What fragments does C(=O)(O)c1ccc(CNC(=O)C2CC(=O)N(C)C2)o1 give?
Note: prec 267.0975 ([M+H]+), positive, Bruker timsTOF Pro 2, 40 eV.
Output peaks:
Faint (≤ 5 %) at m/z 69.035.
Moderate (5–30 %) at m/z 79.020 81.035 96.046 98.061 109.029.
Intense (> 30 %) at m/z 97.029 125.024.
CCS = 149.8
